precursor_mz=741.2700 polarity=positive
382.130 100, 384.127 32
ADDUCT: [2M+Na]+
FORMULA: C19H22ClN3O2
PRECURSOR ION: C38H44Cl2N6NaO4+
INSTRUMENT: Bruker timsTOF Pro 2
COLLISION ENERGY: 40 eV
CCS: 266.1
